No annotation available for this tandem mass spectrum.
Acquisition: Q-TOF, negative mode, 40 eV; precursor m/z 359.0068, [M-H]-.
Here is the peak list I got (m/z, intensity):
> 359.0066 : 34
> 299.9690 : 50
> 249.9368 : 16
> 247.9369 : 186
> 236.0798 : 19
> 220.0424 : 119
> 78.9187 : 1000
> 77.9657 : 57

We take [M-H]-, so the intact neutral weighs 359.0068 + 1.0073 = 360.0141 Da.
Elemental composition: C13H17BrN2O3S, -0.7 ppm, RDBE 6.
Diagnostic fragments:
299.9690 C11H11BrNO2S-, loss of C2H5NO
220.0424 C11H10NO2S-, loss of C2H6BrNO
78.9187 Br-, loss of C13H16N2O3S; bromide
77.9657 NO2S-, loss of C13H16BrNO
The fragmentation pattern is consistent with Cc1cccc(S(=O)(=O)NC2(CC(N)=O)CCC2)c1Br, formula C13H17BrN2O3S.
